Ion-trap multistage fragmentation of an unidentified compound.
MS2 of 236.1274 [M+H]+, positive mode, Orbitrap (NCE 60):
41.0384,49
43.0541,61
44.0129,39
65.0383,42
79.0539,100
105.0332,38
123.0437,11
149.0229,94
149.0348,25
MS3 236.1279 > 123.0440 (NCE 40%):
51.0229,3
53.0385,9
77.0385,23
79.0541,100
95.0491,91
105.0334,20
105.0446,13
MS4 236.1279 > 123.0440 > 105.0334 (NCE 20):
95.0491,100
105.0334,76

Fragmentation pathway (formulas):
C13H18NO3+ -(C6H11NO)-> C7H7O2+ -(H2O)-> C7H5O+
- MolecularFormula: C13H17NO3
- Suggested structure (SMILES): CC(C)(C)CNC(=O)c1ccc(C(=O)O)cc1
- What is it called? 4-[(2,2-dimethylpropyl)carbamoyl]benzoic acid
